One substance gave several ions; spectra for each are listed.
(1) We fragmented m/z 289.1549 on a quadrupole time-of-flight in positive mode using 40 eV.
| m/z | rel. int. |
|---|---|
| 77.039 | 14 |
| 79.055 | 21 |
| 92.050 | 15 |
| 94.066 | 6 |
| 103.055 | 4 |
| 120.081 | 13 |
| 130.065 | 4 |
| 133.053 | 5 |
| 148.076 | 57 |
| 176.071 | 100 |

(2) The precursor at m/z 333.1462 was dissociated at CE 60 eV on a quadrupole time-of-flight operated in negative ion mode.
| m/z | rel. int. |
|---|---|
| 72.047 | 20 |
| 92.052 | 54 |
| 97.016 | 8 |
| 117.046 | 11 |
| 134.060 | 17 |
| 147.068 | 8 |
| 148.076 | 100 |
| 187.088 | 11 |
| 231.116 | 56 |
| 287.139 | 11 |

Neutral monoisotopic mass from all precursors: 288.1476 from 289.1549 as [M+H]+, 288.1480 from 333.1462 as [M+HCOO]-.
Q: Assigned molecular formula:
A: C16H20N2O3
Q: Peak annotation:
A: from the [M+HCOO]- precursor, 231.116 C13H15N2O2-; 148.076 C9H10NO-; 134.060 C8H8NO-; 92.052 C6H6N-; 72.047 C3H6NO-
Q: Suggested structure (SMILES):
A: CCC(=O)Nc1cccc(C(=O)NC2CC3CCC2O3)c1
